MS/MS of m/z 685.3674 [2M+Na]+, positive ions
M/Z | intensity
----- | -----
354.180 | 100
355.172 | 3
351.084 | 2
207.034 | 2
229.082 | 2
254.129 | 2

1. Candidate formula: C18H25N3O3
2. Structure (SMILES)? O=C(CC1(O)CCOCC1)N1Cc2ncccc2N2CCCC2C1
3. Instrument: Bruker timsTOF Pro 2
4. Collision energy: 40 eV
5. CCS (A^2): 246.8
